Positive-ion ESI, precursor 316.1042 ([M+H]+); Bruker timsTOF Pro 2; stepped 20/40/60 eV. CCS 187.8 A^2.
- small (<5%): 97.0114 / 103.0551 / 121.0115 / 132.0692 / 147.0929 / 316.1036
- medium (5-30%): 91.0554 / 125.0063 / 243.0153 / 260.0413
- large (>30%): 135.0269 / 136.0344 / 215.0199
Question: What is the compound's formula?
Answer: C14H21NO3S2
Question: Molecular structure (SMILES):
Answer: CC(Sc1ccc(S(C)(=O)=O)cc1)C(=O)NC(C)(C)C
Question: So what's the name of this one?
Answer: N-tert-butyl-2-[(4-methanesulfonylphenyl)sulfanyl]propanamide
